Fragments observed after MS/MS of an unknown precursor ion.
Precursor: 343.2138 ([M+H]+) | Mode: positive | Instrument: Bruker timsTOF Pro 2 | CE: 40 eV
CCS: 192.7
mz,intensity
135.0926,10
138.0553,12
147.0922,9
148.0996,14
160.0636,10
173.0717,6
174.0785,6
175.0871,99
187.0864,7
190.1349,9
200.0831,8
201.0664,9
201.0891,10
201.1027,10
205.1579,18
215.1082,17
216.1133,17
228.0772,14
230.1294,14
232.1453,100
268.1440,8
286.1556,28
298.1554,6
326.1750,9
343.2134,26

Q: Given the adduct [M+H]+, what is the neutral mass? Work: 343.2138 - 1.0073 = 342.2065 Da.
33 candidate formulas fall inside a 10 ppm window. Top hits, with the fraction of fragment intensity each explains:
C10H28FN8O2P +2.4 ppm, 85%
C19H26N4O2 +2.8 ppm, 100%
C9H24F2N10O2 +3.9 ppm, 84%
C14H27ClN8 +5.3 ppm, 89%
C19H26N4O2 (+2.8 ppm, RDBE 9) gives the best fit to the product ions.
Interpreting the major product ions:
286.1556 C16H20N3O2+, loss of C3H7N
232.1453 C13H18N3O+, loss of C6H9NO
230.1294 C13H16N3O+, loss of C6H11NO
228.0772 C12H10N3O2+, loss of C7H17N
216.1133 C12H14N3O+, loss of C7H13NO
175.0871 C10H11N2O+, loss of C9H16N2O
148.0996 C9H12N2+, loss of C10H15N2O2
Which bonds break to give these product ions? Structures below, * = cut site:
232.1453 *C(=O)Nc1cc(C)cc(N2CCN(C)CC2)c1
230.1294 *C(=O)Nc1cc(C)cc(N2CCN(C)CC2)c1
These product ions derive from Cc1cc(NC(=O)c2cc(C(C)C)on2)cc(N2CCN(C)CC2)c1, molecular formula C19H26N4O2.
